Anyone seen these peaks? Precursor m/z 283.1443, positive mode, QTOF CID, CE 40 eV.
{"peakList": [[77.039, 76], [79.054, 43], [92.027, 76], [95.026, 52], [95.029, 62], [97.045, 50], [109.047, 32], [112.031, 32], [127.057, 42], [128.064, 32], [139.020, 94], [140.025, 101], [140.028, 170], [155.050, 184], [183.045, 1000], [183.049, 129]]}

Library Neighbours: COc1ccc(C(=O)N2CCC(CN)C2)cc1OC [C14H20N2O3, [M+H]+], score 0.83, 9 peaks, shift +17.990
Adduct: [M+H]+
Formula: C14H19FN2O3
Fragments: 183.045 C9H8FO3+; 155.050 C8H8FO2+; 140.028 C7H5FO2+; 139.020 C7H4FO2+; 128.064 C7H9FO+; 97.045 C6H6F+; 95.029 C6H4F+; 77.039 C6H5+
Diagnostic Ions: 77.039 = phenyl
Smiles: COc1cc(F)c(C(=O)N2CCC(N)CC2)cc1OC
